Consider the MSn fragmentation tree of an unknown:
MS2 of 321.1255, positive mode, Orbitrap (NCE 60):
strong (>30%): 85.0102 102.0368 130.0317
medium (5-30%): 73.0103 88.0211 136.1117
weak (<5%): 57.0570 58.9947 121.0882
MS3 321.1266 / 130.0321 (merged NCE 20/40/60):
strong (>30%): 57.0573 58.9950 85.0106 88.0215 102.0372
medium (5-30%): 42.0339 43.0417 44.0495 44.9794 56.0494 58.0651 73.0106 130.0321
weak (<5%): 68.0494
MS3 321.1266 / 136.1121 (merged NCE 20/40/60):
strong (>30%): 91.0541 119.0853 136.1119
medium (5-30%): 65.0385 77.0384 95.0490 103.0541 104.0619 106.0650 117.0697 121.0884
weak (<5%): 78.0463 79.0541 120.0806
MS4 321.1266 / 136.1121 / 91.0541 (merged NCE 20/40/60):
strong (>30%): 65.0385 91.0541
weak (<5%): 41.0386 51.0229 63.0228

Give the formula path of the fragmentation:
C16H21N2O3S+, minus C11H13NO2 gives C5H8NOS+
C16H21N2O3S+, minus C7H7NO3S gives C9H14N+, minus C2H7N gives C7H7+
adduct: [M+H]+
formula: C16H20N2O3S
smiles: C1(C)SCC(=O)N(CC(=O)Nc2c(C)cc(C)cc2C)C1=O
